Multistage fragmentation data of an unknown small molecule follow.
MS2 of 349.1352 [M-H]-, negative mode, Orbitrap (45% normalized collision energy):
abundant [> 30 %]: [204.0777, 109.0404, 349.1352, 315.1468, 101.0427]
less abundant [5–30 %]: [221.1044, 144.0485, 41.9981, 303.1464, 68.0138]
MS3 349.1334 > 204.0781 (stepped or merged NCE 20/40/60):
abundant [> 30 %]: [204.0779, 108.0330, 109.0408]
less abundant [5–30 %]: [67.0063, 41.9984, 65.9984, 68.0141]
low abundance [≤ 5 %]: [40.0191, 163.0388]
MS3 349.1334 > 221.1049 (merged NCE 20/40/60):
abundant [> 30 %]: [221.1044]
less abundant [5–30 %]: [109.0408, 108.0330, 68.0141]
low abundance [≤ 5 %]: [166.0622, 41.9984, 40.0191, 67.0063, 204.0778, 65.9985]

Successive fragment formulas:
C16H21N4O3S- -(C6H11NOS)-> C10H10N3O2-
C16H21N4O3S- -(C6H8OS)-> C10H13N4O2-
Formula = C16H22N4O3S
Smiles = Cc1nc(C(=O)N2CCC(NC(=O)C3CCCSC3)C2)cc(=O)[nH]1
